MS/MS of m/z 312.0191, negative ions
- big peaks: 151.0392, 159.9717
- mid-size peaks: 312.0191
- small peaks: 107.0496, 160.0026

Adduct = [M-H]-
Formula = C14H13Cl2NO3
Smiles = O=C(O)C1CC=CCC1C(=O)Nc1cc(Cl)ccc1Cl
Instrument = Orbitrap ID-X
Collision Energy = NCE 20
